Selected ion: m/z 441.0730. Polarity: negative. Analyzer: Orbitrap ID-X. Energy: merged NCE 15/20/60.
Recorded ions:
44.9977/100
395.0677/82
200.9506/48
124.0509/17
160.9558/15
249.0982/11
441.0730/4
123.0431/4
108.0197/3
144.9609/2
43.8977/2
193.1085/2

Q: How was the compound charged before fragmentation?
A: [M+HCOO]-
Q: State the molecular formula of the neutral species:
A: C17H18Cl2N4O3
Q: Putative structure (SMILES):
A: CC(=O)Nc1cnn(C2CCN(C(=O)COc3ccc(Cl)cc3Cl)C2)c1
